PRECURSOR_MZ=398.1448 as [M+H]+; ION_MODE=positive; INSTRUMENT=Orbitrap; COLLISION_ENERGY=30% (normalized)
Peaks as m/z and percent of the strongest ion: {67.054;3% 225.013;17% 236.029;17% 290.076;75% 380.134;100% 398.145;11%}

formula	C20H20FN5OS
groups	amide, pyridine, pyrrolidine, thiazole, aryl fluoride
smiles	Cc1cccc(NCC2CCCN2C(=O)c2csc(-c3ncccc3F)n2)n1
